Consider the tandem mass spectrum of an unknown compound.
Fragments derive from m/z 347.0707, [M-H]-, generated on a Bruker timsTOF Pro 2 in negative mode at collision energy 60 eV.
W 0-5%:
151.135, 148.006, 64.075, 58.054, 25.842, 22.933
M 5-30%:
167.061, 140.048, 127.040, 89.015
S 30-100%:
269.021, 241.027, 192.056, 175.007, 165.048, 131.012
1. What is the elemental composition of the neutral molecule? C19H13ClN4O
2. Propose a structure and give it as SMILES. O=C(Nc1c(-c2ccc(Cl)cc2)nc2ncccn12)c1ccccc1
